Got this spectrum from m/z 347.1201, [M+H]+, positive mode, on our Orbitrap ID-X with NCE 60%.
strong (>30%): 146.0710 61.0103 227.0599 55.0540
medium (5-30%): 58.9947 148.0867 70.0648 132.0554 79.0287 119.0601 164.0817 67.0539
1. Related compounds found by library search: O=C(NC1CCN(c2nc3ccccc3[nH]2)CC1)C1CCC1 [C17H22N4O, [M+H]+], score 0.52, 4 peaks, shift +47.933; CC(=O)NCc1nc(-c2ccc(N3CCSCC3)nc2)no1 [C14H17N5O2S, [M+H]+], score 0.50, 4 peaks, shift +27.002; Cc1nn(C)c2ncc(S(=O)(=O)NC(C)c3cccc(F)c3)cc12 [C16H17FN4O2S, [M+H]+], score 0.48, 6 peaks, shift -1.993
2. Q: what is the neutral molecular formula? C13H22N4O3S2
3. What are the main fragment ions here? 227.0599 C8H11N4O2S+, 146.0710 C8H8N3+, 61.0103 C2H5S+
4. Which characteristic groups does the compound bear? alcohol; sulfonamide; thioether
5. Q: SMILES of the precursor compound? CSCC(C)(O)CNc1ccc(S(=O)(=O)NCC2CC2)nn1
